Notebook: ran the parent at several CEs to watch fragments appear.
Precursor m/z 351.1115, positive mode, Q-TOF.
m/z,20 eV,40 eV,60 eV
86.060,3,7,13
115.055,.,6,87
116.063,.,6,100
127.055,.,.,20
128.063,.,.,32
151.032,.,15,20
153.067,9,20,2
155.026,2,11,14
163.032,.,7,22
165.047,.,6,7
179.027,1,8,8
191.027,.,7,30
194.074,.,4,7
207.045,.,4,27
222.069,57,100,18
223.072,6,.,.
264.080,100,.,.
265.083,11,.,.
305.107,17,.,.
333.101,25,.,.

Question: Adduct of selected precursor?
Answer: [M+H]+
Question: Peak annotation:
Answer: 333.101 C17H18ClN2O3+; 305.107 C16H18ClN2O2+; 222.069 C12H13ClNO+; 191.027 C11H8ClO+; 163.032 C10H8Cl+; 155.026 C8H8ClO+; 153.067 C7H9N2O2+; 151.032 C9H8Cl+
Question: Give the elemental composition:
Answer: C17H19ClN2O4
Question: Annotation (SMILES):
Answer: OC(=O)C(C)(CC(=O)N(C)c1c(C)noc1C)c1ccc(Cl)cc1
